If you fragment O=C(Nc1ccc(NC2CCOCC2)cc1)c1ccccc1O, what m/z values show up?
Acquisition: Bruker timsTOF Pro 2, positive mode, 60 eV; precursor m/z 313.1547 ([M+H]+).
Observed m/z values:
65.039 [132]
67.054 [46]
80.049 [65]
81.057 [50]
82.065 [23]
92.050 [494]
93.033 [313]
94.065 [61]
107.061 [160]
108.068 [855]
109.076 [513]
119.061 [32]
121.029 [999]
121.076 [144]
130.067 [22]
132.069 [30]
133.077 [38]
134.084 [75]
147.091 [35]
Collision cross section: 183.3
